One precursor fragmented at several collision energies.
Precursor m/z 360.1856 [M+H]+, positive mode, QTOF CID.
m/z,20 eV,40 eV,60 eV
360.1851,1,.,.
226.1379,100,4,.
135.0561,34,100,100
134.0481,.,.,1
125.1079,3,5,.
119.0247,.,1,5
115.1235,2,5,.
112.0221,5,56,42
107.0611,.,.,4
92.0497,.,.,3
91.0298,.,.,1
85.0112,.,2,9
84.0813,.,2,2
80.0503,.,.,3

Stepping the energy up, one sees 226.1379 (C11H20N3S+) lose its lead to 135.0561 (C7H7N2O+).
Formula	C18H25N5OS
Smiles	Cc1ccc(NC(=O)N2CCC(CN(C)Cc3scnc3C)C2)cn1
